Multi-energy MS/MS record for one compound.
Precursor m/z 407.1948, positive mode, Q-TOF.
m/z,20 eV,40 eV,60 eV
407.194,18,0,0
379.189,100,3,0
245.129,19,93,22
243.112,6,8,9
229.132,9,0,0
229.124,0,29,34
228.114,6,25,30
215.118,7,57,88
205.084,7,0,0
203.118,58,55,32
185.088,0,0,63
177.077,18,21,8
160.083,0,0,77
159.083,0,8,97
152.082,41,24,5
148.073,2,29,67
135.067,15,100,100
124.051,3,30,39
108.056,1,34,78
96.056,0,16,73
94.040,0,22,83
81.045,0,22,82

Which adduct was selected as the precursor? [M+H]+. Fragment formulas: 245.129 C14H17N2O2+; 228.114 C13H14N3O+; 215.118 C13H15N2O+; 203.118 C12H15N2O+. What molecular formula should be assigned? C20H22N8O2. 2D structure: COc1cccc(-n2nc(C)c(C3COCCN3c3nccn4nnnc34)c2C)c1.
